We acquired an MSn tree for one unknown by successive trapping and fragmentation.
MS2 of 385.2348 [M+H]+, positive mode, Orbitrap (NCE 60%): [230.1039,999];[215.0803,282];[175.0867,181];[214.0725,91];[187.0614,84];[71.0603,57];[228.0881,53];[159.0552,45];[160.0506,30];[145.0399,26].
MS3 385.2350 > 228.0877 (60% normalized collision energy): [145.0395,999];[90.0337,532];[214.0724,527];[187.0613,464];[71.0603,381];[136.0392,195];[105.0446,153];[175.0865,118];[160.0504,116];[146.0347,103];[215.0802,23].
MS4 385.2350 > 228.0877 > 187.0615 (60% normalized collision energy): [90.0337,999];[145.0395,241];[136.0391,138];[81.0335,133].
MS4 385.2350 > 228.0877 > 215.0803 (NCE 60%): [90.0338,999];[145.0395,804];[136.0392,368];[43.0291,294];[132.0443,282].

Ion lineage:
C20H29N6O2+ -(C9H19NO)-> C11H10N5O+ -(C2H3N)-> C9H7N4O+
C20H29N6O2+ -(C9H19NO)-> C11H10N5O+ -(CH)-> C10H9N5O+
1. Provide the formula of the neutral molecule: C20H28N6O2
2. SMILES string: CN(C)c1ncn(-c2cccc(NC(=O)N3CCC(C4CCOCC4)C3)c2)n1
